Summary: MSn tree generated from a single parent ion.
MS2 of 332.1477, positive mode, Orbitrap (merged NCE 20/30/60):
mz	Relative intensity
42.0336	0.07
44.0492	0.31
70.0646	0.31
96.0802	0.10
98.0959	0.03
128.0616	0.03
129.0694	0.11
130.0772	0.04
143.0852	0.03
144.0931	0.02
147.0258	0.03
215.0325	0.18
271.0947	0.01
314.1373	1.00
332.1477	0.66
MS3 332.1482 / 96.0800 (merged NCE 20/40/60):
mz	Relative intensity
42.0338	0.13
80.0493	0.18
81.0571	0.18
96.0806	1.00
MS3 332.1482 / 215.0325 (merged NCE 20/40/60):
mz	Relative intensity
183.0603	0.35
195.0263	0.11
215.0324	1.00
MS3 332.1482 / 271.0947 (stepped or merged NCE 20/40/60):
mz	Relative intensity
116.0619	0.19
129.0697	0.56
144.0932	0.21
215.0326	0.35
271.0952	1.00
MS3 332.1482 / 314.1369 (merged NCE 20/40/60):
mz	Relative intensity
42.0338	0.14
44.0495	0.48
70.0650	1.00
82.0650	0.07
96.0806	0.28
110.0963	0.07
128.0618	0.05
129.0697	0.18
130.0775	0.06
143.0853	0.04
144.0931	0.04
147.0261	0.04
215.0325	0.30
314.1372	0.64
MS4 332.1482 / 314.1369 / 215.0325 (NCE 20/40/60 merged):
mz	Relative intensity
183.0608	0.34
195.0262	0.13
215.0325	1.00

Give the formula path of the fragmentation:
C19H23FNOS+, minus C13H13FOS gives C6H10N+
C19H23FNOS+, minus C6H15NO gives C13H8FS+
C19H23FNOS+, minus C2H7NO gives C17H16FS+
C19H23FNOS+, minus H2O gives C19H21FNS+, minus C6H13N gives C13H8FS+
- Ionization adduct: [M+H]+
- Which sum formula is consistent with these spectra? C19H22FNOS
- Tentative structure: CN1CCC(C(O)c2ccccc2Sc2ccccc2F)CC1
